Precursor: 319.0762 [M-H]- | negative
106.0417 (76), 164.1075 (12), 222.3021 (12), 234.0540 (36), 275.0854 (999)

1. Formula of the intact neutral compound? C15H16N2O4S
2. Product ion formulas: 275.0854 C14H15N2O2S-; 106.0417 C7H6O-
3. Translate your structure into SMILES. c1(C)ccc(C(=O)NCc2nc(C(=O)O)cs2)cc1OCC
4. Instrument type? Bruker timsTOF Pro 2
5. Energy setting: 20/40 eV combined
6. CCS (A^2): 185.4
